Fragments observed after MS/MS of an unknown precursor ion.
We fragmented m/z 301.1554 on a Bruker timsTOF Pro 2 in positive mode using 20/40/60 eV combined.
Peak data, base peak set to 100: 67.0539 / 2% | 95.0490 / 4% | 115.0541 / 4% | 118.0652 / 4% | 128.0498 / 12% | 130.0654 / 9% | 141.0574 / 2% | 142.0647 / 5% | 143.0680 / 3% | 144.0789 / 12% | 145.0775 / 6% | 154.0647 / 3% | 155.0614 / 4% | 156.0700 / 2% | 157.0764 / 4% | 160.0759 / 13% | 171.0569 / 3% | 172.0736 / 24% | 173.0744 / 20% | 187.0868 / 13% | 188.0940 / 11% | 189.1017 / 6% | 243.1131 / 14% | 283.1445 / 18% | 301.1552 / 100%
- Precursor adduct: [M+H]+
- Determine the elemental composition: C17H20N2O3
- SMILES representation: C1C(C(=O)NCc2cc(OC)nc3ccccc23)CC1(C)O
- Compound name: 3-hydroxy-N-[(2-methoxyquinolin-4-yl)methyl]-3-methylcyclobutane-1-carboxamide
